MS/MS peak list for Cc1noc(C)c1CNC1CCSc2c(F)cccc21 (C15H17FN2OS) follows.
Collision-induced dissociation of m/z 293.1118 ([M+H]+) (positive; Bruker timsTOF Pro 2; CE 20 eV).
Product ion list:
MAJOR (over 30%) at m/z 127.0871 [C6H11N2O+], 167.0330 [C9H8FS+].
MODERATE (5 to 30%) at m/z 110.0606 [C6H8NO+].
MINOR (up to 5%) at m/z 111.0574, 123.0620 [C8H8F+].
CCS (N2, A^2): 164.9
